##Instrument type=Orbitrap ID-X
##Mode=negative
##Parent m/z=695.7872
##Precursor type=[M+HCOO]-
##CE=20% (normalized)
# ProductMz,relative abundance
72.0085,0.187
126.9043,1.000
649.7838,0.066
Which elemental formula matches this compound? C15H12I3NO4. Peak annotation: 649.7838 C15H11I3NO4-; 126.9043 I-; 72.0085 C2H2NO2-. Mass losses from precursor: CH2O2 (formic acid from the adduct) to 649.7838. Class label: Amino acids, peptides, and analogues. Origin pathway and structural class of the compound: Amino acids and Peptides > Small peptides > Aminoacids. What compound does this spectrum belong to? liothyronine. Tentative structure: NC(Cc1cc(I)c(Oc2ccc(O)c(I)c2)c(I)c1)C(=O)O. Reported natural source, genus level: Homo.
